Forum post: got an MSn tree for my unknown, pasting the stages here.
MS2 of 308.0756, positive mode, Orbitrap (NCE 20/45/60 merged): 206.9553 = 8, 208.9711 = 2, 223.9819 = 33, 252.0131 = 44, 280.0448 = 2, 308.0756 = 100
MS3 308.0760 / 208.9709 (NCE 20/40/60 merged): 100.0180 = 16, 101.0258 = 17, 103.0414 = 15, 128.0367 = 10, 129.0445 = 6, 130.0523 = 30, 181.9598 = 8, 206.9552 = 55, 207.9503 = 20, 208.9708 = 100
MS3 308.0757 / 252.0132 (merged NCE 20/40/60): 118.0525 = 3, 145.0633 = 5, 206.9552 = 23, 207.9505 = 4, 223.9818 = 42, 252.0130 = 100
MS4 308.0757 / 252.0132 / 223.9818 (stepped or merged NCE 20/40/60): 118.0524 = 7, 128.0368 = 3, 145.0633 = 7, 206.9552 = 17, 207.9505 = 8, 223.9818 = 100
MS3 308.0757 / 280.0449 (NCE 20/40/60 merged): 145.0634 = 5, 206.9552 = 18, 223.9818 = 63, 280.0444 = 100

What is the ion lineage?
C14H19BrN3+, minus C6H13N gives C8H6BrN2+
C14H19BrN3+, minus C4H8 gives C10H11BrN3+, minus C2H4 gives C8H7BrN3+
C14H19BrN3+, minus C2H4 gives C12H15BrN3+
Name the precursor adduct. [M+H]+
Which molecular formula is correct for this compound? C14H18BrN3
Any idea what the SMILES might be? CCCCN(CC)c1ncnc2ccc(Br)cc12
Putative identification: 6-bromo-N-butyl-N-ethylquinazolin-4-amine
